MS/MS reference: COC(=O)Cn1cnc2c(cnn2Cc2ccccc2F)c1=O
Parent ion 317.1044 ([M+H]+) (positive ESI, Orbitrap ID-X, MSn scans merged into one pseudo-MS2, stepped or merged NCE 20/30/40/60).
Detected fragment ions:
(57.0135,25)
(59.0291,7)
(63.0228,9)
(83.0290,46)
(89.0384,4) "C7H5+"
(109.0446,100) "C7H6F+"
(257.0834,5) "C13H10FN4O+"
(317.1053,28) "C15H14FN4O3+"
